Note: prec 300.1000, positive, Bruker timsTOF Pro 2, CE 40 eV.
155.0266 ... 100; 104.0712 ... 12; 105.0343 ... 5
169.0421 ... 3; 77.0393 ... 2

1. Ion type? [M+H]+
2. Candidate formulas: C14H18ClNO4 (+1.0 ppm), C12H20ClF2NOS (+1.7 ppm), C18H12F3N (+1.8 ppm), C10H16F3N3O2S (+4.0 ppm), C12H17N3O4S (-4.2 ppm); 42 CHNOPSFCl formulas within 10 ppm
3. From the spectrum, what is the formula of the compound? C14H18ClNO4
4. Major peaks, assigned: 155.0266 C8H8ClO+; 105.0343 C7H5O+; 104.0712 C4H10NO2+
5. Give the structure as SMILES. CN(C(=O)CCc1ccc(OC)c(Cl)c1)C(C)C(=O)O
6. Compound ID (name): 2-[3-(3-chloro-4-methoxyphenyl)-N-methylpropanamido]propanoic acid
